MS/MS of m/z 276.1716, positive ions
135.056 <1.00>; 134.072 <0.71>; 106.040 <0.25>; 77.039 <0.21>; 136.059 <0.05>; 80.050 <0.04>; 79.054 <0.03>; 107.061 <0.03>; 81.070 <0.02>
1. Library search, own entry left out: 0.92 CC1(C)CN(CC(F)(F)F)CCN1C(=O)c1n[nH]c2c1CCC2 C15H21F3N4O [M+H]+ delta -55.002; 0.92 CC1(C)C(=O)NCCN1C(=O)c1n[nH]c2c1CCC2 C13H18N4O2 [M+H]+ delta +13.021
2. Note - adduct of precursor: [M+H]+
3. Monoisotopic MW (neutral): 275.1634
4. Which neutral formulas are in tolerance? C8H21N9S (+0.9 ppm), C14H26ClNO2 (-3.2 ppm), C15H21N3O2 (+3.4 ppm), C8H18FN9O (+9.0 ppm); 10 CHNOPSFCl formulas within 10 ppm
5. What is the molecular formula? C15H21N3O2
6. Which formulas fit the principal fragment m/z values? 135.056 C7H7N2O+, 134.072 C7H8N3+, 106.040 C5H4N3+, 80.050 C5H6N+, 77.039 C6H5+
7. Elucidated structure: O=C(c1n[nH]c2c1CCC2)N1CCOCC12CCCC2
8. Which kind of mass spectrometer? Bruker timsTOF Pro 2
9. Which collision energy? 60 eV
10. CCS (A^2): 163.9
